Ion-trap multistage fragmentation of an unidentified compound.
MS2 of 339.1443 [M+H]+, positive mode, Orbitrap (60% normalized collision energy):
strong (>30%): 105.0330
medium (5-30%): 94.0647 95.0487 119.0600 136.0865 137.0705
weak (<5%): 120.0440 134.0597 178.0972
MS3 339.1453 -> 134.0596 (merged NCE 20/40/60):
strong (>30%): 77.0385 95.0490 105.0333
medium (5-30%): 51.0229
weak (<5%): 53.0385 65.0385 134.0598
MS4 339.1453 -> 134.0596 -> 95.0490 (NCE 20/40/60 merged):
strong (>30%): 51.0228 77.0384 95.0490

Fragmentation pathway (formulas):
C18H19N4O3+ -(C10H11N3O2)-> C8H8NO+ -(C2HN)-> C6H7O+
{"formula": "C18H18N4O3", "smiles": "CC(=O)Nc1ccc(C=NNC(=O)CNC(=O)c2ccccc2)cc1", "name": "N-(2-{2-[4-(acetylamino)benzylidene]hydrazino}-2-oxoethyl)benzamide"}
